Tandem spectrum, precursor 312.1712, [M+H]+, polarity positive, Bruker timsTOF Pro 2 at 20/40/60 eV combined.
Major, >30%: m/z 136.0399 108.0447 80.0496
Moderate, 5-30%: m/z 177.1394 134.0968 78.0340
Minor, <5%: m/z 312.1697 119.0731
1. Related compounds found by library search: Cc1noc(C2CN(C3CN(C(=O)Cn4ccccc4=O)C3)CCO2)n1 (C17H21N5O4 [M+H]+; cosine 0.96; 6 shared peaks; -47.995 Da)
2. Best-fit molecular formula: C18H21N3O2
3. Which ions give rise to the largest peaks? 177.1394 C11H17N2+, 136.0399 C7H6NO2+, 134.0968 C9H12N+, 108.0447 C6H6NO+, 80.0496 C5H6N+
4. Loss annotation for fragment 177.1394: C7H5NO2
5. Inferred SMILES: Cc1ccccc1N1CCN(C(=O)Cn2ccccc2=O)CC1
